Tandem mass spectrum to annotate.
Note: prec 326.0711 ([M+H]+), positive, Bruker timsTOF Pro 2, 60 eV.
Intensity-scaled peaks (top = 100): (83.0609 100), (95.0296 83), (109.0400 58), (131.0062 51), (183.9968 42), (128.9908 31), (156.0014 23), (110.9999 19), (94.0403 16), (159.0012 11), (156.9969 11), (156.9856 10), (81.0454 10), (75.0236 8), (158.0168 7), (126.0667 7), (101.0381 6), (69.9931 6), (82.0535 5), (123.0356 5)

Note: [M+H]+ assumed; M = 326.0711 - 1.0073 = 325.0638 Da.
Candidates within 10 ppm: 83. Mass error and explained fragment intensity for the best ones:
C10H14F2N3O5P -0.3 ppm, 98%
C11H14ClF2N3O4 -0.8 ppm, 89%
C9H10F3N5O5 +1.3 ppm, 83%
C14H13ClFN3O3 +2.7 ppm, 97%
C13H13FN3O4P +3.2 ppm, 98%
Fragment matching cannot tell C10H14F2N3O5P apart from C14H13ClFN3O3; the correct formula is C14H13ClFN3O3 (+2.7 ppm, RDBE 9).
Explained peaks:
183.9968 C8H4ClFNO+, loss of C6H10N2O2
131.0062 C6H5ClF+, loss of C8H9N3O3
109.0400 C5H5N2O+, loss of C9H9ClFNO2
95.0296 C6H4F+, loss of C8H10ClN3O3
83.0609 C4H7N2+, loss of C10H7ClFNO3
Fragment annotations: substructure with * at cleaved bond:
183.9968 *C(=O)NC(*)c1ccc(Cl)c(F)c1
131.0062 *c1ccc(Cl)c(F)c1
109.0400 *C(=O)c1ccnn1C
95.0296 *c1ccc(*)c(F)c1
Correct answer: Cn1nccc1C(=O)NC(CC(=O)O)c1ccc(Cl)c(F)c1 with formula C14H13ClFN3O3
